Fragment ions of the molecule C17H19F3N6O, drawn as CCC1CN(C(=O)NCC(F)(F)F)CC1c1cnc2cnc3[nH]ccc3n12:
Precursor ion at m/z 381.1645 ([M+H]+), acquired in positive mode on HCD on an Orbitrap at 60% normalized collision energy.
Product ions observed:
# M/Z|Relative intensity|assignment
44.0495|0.051|C2H6N+
98.0963|0.039|C6H12N+
159.0666|0.104|C8H7N4+
171.0668|0.138|C9H7N4+
172.0743|0.032|C9H8N4+
185.0824|0.414|C10H9N4+
198.0904|0.024|
200.0934|0.041|C10H10N5+
213.1139|1.000|C12H13N4+
227.1295|0.187|C13H15N4+
256.1560|0.585|C14H18N5+
